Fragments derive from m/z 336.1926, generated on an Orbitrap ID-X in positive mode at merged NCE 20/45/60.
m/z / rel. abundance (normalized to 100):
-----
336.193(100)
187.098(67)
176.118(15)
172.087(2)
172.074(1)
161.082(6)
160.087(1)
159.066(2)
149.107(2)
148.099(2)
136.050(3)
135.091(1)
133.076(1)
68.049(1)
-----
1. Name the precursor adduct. [M+H]+
2. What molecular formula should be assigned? C18H21N7
3. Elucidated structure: Cc1nc(C2CC2)cc(N2CCN(c3nccn4nccc34)CC2)n1
